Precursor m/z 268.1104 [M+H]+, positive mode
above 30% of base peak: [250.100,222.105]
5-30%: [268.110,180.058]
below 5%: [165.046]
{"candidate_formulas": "C10H19FNO4P (-1.7 ppm), C14H18ClNO2 (+1.9 ppm), C9H19Cl2N5 (+5.1 ppm), C12H14F5N (-5.7 ppm), C20H13N (-6.3 ppm); 20 CHNOPSFCl formulas within 10 ppm", "formula": "C14H18ClNO2", "fragments": "250.100 C14H17ClNO+, 222.105 C13H17ClN+, 180.058 C10H11ClN+", "smiles": "CC(C)(O)C(=O)N1CCC(c2ccc(Cl)cc2)C1", "instrument": "Bruker timsTOF Pro 2", "collision_energy": "20 eV", "ccs": "164.1"}
